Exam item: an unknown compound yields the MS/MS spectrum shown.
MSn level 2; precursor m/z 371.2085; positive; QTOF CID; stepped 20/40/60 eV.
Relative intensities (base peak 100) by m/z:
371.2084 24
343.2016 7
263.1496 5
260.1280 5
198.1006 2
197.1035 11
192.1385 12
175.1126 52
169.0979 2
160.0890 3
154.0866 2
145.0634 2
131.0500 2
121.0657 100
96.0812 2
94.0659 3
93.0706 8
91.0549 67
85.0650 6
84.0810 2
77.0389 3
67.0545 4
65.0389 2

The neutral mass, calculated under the [M+H]+ assumption, is 371.2085 - 1.0073 = 370.2012 Da.
With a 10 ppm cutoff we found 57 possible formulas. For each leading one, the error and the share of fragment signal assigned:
C13H26N10OS +0.1 ppm, 100%
C20H26N4O3 +2.0 ppm, 100%
C15H27ClN8O +4.3 ppm, 99%
Tie-break: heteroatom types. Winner C20H26N4O3 (+2.0 ppm, RDBE 10); runner-up C13H26N10OS needs more element kinds.
Product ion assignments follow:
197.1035 C8H13N4O2+, loss of C12H14O
192.1385 C12H18NO+, loss of C8H9N3O2
175.1126 C12H15O+, loss of C8H12N4O2
121.0657 C8H9O+, loss of C12H18N4O2
91.0549 C7H7+, loss of C13H20N4O3
Candidate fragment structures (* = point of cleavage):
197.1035 *NC(=O)c1cn(CC2(C)COC2)nn1
192.1385 *NCC1(c2ccccc2OC)CCC1
175.1126 *CC1(c2ccccc2OC)CCC1
The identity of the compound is COc1ccccc1C1(CNC(=O)c2cn(CC3(C)COC3)nn2)CCC1, formula C20H26N4O3.
